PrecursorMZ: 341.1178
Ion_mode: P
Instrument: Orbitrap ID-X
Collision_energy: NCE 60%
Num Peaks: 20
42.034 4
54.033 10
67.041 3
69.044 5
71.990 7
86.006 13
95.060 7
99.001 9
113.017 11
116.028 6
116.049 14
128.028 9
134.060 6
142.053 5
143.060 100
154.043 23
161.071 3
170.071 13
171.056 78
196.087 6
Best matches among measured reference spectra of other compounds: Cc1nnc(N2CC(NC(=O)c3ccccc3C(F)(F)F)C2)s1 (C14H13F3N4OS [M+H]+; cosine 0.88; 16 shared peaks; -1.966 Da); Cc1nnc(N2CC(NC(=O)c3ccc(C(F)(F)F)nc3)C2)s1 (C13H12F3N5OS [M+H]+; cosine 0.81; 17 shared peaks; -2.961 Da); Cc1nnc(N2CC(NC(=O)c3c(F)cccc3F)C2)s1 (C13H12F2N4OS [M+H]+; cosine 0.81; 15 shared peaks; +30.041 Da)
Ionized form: [M+H]+
MolecularFormula: C16H16N6OS
Structural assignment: C1C(NC(=O)c2cccc(-n3cccn3)c2)CN1c1nnc(C)s1
